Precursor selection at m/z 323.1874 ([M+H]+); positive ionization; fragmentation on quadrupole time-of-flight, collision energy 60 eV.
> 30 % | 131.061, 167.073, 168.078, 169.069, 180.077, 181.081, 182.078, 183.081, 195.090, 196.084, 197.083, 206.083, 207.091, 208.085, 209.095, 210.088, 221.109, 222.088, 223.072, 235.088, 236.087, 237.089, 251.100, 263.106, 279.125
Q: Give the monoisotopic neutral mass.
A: 322.1794
Q: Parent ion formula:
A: C19H23N4O+
Q: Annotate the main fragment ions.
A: 263.106 C16H13N3O+; 237.089 C14H11N3O+; 235.088 C15H11N2O+
Q: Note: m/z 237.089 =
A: C14H11N3O+
Q: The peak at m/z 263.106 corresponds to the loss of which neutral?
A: C3H10N
Q: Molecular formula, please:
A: C19H22N4O
Q: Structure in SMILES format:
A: CC(C)c1ncncc1C(=O)N1CCN(C2CC2)c2ccccc21
